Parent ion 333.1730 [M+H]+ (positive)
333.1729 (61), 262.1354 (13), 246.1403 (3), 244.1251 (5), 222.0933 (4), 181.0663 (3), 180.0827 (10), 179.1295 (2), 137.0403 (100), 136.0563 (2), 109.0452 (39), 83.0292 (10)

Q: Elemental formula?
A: C17H21FN4O2
Q: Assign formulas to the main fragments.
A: 222.0933 C12H13FNO2+, 180.0827 C10H11FNO+, 137.0403 C8H6FO+, 109.0452 C7H6F+
Q: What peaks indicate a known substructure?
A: 109.0452 = fluorobenzyl
Q: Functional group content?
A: amide; benzene ring; morpholine; aryl fluoride
Q: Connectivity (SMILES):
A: C1(c2nc(CCC)n[nH]2)CN(C(=O)c2cc(C)ccc2F)CCO1
Q: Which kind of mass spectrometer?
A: Bruker timsTOF Pro 2
Q: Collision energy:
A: 20/40/60 eV combined
Q: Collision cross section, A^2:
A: 176.7
